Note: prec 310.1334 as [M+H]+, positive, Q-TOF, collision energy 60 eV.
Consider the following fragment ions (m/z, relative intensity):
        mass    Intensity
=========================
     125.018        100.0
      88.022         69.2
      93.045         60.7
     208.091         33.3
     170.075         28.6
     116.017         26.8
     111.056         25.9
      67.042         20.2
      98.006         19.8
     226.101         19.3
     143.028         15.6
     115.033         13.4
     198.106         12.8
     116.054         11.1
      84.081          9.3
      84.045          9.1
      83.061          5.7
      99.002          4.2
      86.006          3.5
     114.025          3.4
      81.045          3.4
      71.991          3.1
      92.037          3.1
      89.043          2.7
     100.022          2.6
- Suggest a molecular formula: C13H19N5O2S
- Connectivity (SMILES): Cc1nnc(C2CC(O)CN2c2nc(C(C)(C)C)ns2)o1
